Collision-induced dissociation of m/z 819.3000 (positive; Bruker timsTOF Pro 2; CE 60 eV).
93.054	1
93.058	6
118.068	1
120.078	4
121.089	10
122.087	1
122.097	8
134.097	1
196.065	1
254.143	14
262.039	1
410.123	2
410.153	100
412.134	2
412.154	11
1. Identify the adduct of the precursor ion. [2M+H]+
2. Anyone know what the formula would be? C22H23N3O3S
3. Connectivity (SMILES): c1cc(C(=O)NCC(C)(C)c2ccncc2)ccc1S(=O)(=O)Nc1ccccc1
4. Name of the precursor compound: N-[2-methyl-2-(pyridin-4-yl)propyl]-4-(phenylsulfamoyl)benzamide
